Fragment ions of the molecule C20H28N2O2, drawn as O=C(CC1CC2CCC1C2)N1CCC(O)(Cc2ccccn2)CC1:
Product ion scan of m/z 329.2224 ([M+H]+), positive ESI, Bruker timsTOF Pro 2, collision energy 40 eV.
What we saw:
intense (above 30% of base peak): 146.097; 158.097
moderate (5-30%): 175.124; 109.102; 144.081; 131.074; 130.066
faint (below 5%): 95.086; 311.212; 117.058
